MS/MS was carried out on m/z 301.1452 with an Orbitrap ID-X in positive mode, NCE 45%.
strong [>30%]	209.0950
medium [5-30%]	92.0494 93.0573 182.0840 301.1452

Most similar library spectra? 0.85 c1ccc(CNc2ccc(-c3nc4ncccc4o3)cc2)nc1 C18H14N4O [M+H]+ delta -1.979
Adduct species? [M+H]+
Which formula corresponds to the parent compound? C19H16N4
Compound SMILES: c1cncc(CNc2cccc(-c3nc4ccccc4[nH]3)c2)c1
